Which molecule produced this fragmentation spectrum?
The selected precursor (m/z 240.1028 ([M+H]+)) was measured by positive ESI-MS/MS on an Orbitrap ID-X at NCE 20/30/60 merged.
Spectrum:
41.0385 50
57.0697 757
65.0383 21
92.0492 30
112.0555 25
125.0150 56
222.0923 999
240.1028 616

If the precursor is [M+H]+, then M = 240.1028 - 1.0073 = 239.0955 Da.
How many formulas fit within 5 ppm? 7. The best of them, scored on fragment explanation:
C12H14FNO3 -1.0 ppm, 97%
C7H15ClFN5O +2.5 ppm, 93%
C6H15FN5O2P +3.3 ppm, 96%
Assigned: C12H14FNO3; ppm error -1.0; rings + double bonds 6.
How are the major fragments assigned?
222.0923 C12H13FNO2+, loss of water (H2O)
92.0492 C6H6N+, loss of C6H9FO3
57.0697 C4H9+, loss of C8H6FNO3; butyl cation
41.0385 C3H5+, loss of C9H10FNO3
The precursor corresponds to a C12H14FNO3 species with structure CC(C)(C)C(=O)Nc1ccc(F)c(C(=O)O)c1.
